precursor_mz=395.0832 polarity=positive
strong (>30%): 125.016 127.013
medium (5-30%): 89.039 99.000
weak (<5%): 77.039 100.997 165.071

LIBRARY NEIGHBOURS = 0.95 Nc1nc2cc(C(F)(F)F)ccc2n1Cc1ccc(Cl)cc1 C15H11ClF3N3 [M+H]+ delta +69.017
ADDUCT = [M+H]+
FORMULA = C18H19ClN2O4S
FRAGMENTS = 125.016 C7H6Cl+, 89.039 C7H5+
GROUPS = alcohol, sulfonamide, benzene ring, aryl chloride
SMILES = O=S(=O)(Cc1noc2ccccc12)N(CCCO)Cc1cccc(Cl)c1
INSTRUMENT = Bruker timsTOF Pro 2
COLLISION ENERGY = 60 eV
CCS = 178.7
